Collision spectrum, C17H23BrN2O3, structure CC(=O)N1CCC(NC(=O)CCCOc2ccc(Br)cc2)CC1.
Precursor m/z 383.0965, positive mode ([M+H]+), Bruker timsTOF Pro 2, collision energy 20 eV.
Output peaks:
strong (>30%): 126.0921 [C7H12NO+] 143.1191 [C7H15N2O+] 211.1450 [C11H19N2O2+] 383.0972 [C17H24BrN2O3+]
medium (5-30%): 84.0817 [C5H10N+] 240.9862 [C10H10BrO2+]
weak (<5%): 69.0340 [C4H5O+]
CCS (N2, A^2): 181.2
